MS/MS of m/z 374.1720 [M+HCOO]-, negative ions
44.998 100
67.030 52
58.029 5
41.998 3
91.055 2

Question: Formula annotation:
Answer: C18H23N3O3
Question: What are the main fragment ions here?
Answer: 67.030 C3H3N2-; 58.029 C2H4NO-; 41.998 CNO-
Question: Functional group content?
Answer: amide; alcohol; benzene ring; imidazole
Question: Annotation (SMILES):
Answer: O=C(COCc1ccccc1)NC1CC(Cn2ccnc2)CC1O
Question: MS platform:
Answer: Orbitrap ID-X
Question: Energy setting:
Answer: 60% (normalized)
